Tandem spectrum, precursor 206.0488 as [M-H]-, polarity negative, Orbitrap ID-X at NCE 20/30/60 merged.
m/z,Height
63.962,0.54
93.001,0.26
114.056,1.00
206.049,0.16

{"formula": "C7H13NO4S", "fragments": "114.056 C5H8NO2-, 93.001 C2H5O2S-, 63.962 O2S-", "smiles": "CCS(=O)(=O)N1CCCC1C(=O)O", "name": "N-(ethylsulfonyl)-DL-proline"}
